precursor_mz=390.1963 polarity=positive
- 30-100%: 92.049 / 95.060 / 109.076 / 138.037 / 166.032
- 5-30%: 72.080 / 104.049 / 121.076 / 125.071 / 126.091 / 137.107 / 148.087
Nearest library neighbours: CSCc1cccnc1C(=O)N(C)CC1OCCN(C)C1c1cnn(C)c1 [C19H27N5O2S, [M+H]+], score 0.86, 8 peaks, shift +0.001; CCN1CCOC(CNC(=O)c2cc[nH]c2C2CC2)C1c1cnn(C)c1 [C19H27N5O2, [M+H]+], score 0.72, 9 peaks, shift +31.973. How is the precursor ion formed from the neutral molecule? [M+H]+. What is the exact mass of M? 389.1885. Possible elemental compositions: C20H33Cl2NO2 (+0.5 ppm), C19H27N5O2S (+1.2 ppm), C14H33FN3O4PS (-6.0 ppm), C13H32N3O8P (-9.5 ppm); 77 CHNOPSFCl formulas within 10 ppm. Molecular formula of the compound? C19H27N5O2S. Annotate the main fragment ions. 166.032 C8H8NOS+, 138.037 C7H8NS+, 109.076 C6H9N2+, 95.060 C5H7N2+, 92.049 C6H6N+. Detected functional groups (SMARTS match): amide, tertiary amine, thioether, pyridine, morpholine, pyrazole. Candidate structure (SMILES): CCN1CCOC(CNC(=O)c2ncccc2CSC)C1c1cnn(C)c1. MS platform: Bruker timsTOF Pro 2. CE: 60 eV. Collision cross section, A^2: 190.8.
